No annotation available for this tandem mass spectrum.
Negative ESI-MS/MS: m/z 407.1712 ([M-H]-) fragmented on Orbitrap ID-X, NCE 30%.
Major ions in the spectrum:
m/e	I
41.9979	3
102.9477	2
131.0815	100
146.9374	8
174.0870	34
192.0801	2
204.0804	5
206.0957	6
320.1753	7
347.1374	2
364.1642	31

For [M-H]- the neutral molecule weighs 407.1712 + 1.0073 = 408.1785.
66 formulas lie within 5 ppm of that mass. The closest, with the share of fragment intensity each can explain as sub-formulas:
C16H25N8O3P -0.6 ppm, 75%
C15H21FN10O3 +0.6 ppm, 75%
C12H22F2N10O4 -2.2 ppm, 91%
C14H25F5N4O4 -2.7 ppm, 91%
C22H24N4O4 -3.1 ppm, 91%
Coverage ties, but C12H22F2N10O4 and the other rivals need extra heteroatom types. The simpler C22H24N4O4 is right (-3.1 ppm; RDBE 13).
Fragment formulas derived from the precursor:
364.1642 C21H22N3O3-, loss of isocyanic acid (CHNO)
320.1753 C20H22N3O-, loss of C2HNO3
206.0957 C15H12N-, loss of C7H11N3O4
174.0870 C6H12N3O3-, loss of C16H11NO
131.0815 C5H11N2O2-, loss of C17H12N2O2
Fragment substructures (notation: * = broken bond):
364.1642 *NCCCC(NC(=O)Cn1c(-c2ccccc2)cc2ccccc21)C(=O)O
320.1753 *NCCCC(*)NC(=O)Cn1c(-c2ccccc2)cc2ccccc21
206.0957 *Cn1c(-c2ccccc2)cc2ccccc21
174.0870 *NC(CCCNC(N)=O)C(=O)O
Identified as EiM08-07336 (C22H24N4O4); SMILES: NC(=O)NCCCC(NC(=O)Cn1c(-c2ccccc2)cc2ccccc21)C(=O)O
